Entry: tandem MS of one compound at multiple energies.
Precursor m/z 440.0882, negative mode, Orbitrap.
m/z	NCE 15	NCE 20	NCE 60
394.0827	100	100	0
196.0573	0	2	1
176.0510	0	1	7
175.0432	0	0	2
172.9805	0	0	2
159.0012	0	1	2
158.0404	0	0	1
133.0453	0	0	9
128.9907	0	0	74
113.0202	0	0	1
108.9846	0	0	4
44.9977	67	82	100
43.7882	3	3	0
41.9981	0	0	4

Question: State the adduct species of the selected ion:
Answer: [M+HCOO]-
Question: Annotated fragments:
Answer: 394.0827 C20H16ClF3NO2-, 128.9907 C6H3ClF-
Question: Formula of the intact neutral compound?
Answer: C20H17ClF3NO2
Question: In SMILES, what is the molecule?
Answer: O=C(NC1CCOC1c1ccc(Cl)c(F)c1)C1CC1c1c(F)cccc1F
